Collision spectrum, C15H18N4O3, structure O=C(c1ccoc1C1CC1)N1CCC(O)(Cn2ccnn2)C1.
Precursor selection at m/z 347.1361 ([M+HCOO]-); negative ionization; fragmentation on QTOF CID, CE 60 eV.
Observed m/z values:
Tall: 107.0500 | Medium: 107.0464, 121.0652, 144.0466
Ion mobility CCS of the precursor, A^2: 179.7
